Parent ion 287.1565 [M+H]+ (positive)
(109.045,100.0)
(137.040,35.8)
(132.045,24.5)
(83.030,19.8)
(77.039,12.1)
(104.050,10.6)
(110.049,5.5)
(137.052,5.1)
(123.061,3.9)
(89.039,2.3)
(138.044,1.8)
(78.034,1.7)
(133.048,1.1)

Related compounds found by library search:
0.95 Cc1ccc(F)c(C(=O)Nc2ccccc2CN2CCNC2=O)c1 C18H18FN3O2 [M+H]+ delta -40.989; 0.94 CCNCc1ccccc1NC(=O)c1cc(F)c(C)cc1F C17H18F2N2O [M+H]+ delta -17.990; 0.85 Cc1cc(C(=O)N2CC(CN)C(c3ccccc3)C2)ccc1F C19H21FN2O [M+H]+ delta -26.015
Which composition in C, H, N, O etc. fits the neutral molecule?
C17H19FN2O
Q: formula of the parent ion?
C17H20FN2O+
Assign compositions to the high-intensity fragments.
137.040 C8H6FO+, 132.045 C8H6NO+, 109.045 C7H6F+, 77.039 C6H5+
Structurally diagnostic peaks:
109.045 = fluorobenzyl, 77.039 = phenyl
What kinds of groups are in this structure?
amide; secondary amine; benzene ring; aryl fluoride
Best-matching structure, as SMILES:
C(C)NCc1ccccc1NC(=O)c1ccc(F)c(C)c1
Which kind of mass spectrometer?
Bruker timsTOF Pro 2
Which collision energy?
60 eV
Collision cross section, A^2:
170.8
